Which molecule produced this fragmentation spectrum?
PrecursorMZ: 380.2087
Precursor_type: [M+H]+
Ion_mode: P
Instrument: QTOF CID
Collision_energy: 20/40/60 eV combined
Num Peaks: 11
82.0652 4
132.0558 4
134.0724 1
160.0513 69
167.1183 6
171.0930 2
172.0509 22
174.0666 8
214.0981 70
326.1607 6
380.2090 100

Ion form [M+H]+; neutral M computed as 380.2087 - 1.0073 = 379.2014.
Tolerance 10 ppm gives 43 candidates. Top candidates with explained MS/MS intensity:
C21H25N5O2 +1.6 ppm, 100%
C16H26ClN9 +3.8 ppm, 100%
C19H24F3N5 +8.0 ppm, 100%
Coverage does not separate C21H25N5O2 from C16H26ClN9; the formula is C21H25N5O2 (+1.6 ppm, RDBE 12).
With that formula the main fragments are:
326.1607 C17H20N5O2+, loss of C4H6
214.0981 C12H12N3O+, loss of C9H14N2O
174.0666 C9H8N3O+, loss of C12H18N2O
172.0509 C9H6N3O+, loss of C12H20N2O
167.1183 C9H15N2O+, loss of C12H11N3O
160.0513 C8H6N3O+, loss of C13H20N2O
132.0558 C7H6N3+, loss of C14H20N2O2
82.0652 C5H8N+, loss of C16H18N4O2
Here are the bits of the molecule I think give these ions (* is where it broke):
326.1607 *n1c(NC(=O)c2cc(CC3CCNCC3)on2)nc2ccccc21
214.0981 *C(=O)Nc1nc2ccccc2n1CC1CC1
174.0666 *Cn1c(NC(*)=O)nc2ccccc21
172.0509 *Cn1c(NC(*)=O)nc2ccccc21
This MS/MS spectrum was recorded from O=C(Nc1nc2ccccc2n1CC1CC1)c1cc(CC2CCNCC2)on1, which has the formula C21H25N5O2.
